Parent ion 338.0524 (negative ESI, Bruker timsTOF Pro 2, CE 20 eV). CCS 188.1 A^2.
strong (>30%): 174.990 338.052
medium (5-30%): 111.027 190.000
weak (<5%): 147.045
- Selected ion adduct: [M-H]-
- Computed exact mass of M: 339.0599
- What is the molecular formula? C15H17NO4S2
- What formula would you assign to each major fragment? 190.000 C6H8NO2S2-, 174.990 C6H7O2S2-, 147.045 C9H7O2-, 111.027 C6H7S-
- Can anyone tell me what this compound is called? (2S)-2-(2,5-dimethylthiophene-3-sulfonamido)-3-phenylpropanoic acid
- Candidate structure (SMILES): Cc1cc(S(=O)(=O)NC(Cc2ccccc2)C(=O)O)c(C)s1
